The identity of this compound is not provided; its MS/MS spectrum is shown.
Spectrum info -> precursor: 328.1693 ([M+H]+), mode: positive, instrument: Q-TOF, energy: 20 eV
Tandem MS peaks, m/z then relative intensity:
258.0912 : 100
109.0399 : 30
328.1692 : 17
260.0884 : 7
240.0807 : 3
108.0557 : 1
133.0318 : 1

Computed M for [M+H]+: 328.1693 - 1.0073 = 327.1620
Candidates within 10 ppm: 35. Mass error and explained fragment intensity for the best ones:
C13H19F2N7O +0.3 ppm, 95%
C15H25N3O3S +1.1 ppm, 95%
C16H18FN7 +3.8 ppm, 95%
Explained-intensity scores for C15H25N3O3S and C16H18FN7 are indistinguishable; the molecular formula is C15H25N3O3S (+1.1 ppm, RDBE 5).
Here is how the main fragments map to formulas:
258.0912 C10H16N3O3S+, loss of C5H10
109.0399 C5H5N2O+, loss of C10H21NO2S
Substructures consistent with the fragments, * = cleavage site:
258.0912 *n1nc(C)cc1C(=O)NC1CCS(=O)(=O)CC1
109.0399 *C(=O)c1cc(C)nn1*
Thus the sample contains N-(1,1-dioxo-1lambda6-thian-4-yl)-3-methyl-1-(pentan-3-yl)-1H-pyrazole-5-carboxamide (C15H25N3O3S), drawn as CCC(CC)n1nc(C)cc1C(=O)NC1CCS(=O)(=O)CC1.
